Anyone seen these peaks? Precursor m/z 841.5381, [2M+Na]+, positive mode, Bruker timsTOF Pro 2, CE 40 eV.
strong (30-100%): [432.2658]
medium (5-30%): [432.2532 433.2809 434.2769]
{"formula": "C25H35N3O2", "precursor_ion": "C50H70N6NaO4+"}
